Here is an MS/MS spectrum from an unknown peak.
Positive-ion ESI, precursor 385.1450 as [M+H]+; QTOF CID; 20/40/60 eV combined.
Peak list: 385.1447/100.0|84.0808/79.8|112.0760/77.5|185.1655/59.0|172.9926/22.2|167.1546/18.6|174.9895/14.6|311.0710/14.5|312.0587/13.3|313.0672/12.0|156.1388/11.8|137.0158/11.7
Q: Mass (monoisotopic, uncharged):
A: 384.1371
Q: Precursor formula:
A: C19H27Cl2N2O2+
Q: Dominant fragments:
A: 312.0587 C15H16Cl2NO2+, 311.0710 C15H17Cl2N2O+, 185.1655 C10H21N2O+, 172.9926 C8H7Cl2+, 167.1546 C10H19N2+, 156.1388 C9H18NO+, 112.0760 C6H10NO+, 84.0808 C5H10N+
Q: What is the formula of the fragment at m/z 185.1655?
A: C10H21N2O+
Q: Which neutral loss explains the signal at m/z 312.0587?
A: C4H11N
Q: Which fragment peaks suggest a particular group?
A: 84.0808 = tetrahydropyridinium (piperidine type)
Q: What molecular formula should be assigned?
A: C19H26Cl2N2O2
Q: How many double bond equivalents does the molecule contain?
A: 7
Q: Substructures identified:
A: amide; benzene ring; piperidine; aryl chloride
Q: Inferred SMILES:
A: Clc1cccc(CCC(=O)N2CCCC(C(=O)NCC(C)C)C2)c1Cl
